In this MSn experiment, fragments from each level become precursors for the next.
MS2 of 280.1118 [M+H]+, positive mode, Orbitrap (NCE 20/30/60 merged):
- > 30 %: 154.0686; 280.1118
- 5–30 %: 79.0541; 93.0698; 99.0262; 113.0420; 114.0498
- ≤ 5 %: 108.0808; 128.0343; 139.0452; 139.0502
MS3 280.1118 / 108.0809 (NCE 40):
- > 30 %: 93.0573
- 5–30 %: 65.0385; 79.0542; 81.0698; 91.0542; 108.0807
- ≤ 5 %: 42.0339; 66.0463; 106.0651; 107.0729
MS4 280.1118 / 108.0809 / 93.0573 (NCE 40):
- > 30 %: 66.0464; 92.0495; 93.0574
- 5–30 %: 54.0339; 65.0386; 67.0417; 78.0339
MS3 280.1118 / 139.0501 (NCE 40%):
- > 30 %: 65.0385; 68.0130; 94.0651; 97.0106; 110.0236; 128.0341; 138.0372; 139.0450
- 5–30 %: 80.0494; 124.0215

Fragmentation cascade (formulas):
C13H18N3O2S+, minus C7H11NS gives C6H7N2O2+
Write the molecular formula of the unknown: C13H17N3O2S. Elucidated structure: Cc1ocnc1C(=O)NCc1nc(C(C)(C)C)cs1.
